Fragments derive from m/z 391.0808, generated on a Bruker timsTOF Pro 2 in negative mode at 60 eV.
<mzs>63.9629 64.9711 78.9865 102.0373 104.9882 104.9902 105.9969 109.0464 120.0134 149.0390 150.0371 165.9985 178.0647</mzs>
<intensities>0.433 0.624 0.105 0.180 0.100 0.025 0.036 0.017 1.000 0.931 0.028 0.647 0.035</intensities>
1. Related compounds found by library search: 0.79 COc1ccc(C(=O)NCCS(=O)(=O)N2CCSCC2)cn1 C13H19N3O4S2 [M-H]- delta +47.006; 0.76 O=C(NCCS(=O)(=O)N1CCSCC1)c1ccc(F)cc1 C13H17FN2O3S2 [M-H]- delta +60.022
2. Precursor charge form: [M+HCOO]-
3. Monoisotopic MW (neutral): 346.0821
4. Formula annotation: C14H19FN2O3S2
5. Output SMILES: O=C(Cc1ccc(F)cc1)NCCS(=O)(=O)N1CCSCC1
